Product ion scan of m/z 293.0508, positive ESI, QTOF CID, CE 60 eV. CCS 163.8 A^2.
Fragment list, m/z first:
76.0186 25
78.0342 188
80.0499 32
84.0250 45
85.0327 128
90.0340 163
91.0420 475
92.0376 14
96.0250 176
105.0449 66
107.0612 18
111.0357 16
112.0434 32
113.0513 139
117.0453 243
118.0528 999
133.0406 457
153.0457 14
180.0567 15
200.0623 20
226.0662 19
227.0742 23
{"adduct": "[M+H]+", "neutral_mass": "292.0430", "precursor_ion": "C12H10FN4O2S+", "fragments": "118.0528 C7H6N2+; 117.0453 C7H5N2+; 78.0342 C5H4N+", "formula": "C12H9FN4O2S", "rdbe": "10", "groups": "aniline nitrogen, sulfonamide, pyridine, aryl fluoride", "smiles": "O=S(=O)(Nc1ccc(F)cn1)c1c[nH]c2ncccc12"}
